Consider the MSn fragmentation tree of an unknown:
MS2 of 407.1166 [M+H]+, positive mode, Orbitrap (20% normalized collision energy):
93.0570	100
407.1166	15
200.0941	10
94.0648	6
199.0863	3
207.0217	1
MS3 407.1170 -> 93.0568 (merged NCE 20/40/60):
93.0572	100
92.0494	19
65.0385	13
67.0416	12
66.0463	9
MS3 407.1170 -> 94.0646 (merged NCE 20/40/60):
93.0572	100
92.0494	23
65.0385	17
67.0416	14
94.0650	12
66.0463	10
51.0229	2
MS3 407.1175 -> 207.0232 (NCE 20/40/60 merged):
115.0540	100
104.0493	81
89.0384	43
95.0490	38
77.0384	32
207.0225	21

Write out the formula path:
C21H19N4O3S+ -(C15H12N3O3S)-> C6H7N+
C21H19N4O3S+ -(C15H11N3O3S)-> C6H8N+
FORMULA: C21H18N4O3S
SMILES: O=S(=O)(Nc1ccc(OCc2ccncc2)cc1)c1cnn(-c2ccccc2)c1
